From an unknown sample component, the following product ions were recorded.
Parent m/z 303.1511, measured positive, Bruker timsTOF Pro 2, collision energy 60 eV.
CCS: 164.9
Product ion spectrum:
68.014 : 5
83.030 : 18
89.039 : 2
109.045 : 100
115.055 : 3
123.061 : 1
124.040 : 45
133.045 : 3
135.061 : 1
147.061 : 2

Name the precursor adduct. [M+H]+. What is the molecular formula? C17H19FN2O2. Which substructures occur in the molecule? amide, benzene ring, aryl fluoride. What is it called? 5-ethyl-N-{1-[(3-fluorophenyl)methyl]cyclobutyl}-1,3-oxazole-4-carboxamide. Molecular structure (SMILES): CCc1ocnc1C(=O)NC1(Cc2cccc(F)c2)CCC1.
